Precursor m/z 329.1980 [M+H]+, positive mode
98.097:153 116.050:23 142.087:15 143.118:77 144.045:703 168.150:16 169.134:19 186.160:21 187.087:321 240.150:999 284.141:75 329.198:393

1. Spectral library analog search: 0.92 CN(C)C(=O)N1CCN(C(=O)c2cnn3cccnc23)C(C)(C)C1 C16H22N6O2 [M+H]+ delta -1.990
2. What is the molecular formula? C18H24N4O2
3. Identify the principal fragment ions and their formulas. 284.141 C16H18N3O2+, 240.150 C15H18N3+, 187.087 C11H11N2O+, 144.045 C9H6NO+, 143.118 C7H15N2O+, 98.097 C6H12N+
4. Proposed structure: CN(C)C(=O)N1CCN(C(=O)c2cccc3cc[nH]c23)C(C)(C)C1
5. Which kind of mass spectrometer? Bruker timsTOF Pro 2
6. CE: 20 eV
7. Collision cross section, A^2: 174.3
